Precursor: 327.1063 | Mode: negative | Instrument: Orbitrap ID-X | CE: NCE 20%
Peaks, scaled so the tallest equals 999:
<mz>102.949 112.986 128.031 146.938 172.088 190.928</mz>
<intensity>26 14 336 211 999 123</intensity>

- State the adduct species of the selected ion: [M-H]-
- Which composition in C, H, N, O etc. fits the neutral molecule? C17H14F2N4O
- Resolved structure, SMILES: c1(NC(=O)Nc2cc(C)nn2-c2ccccc2)ccc(F)c(F)c1
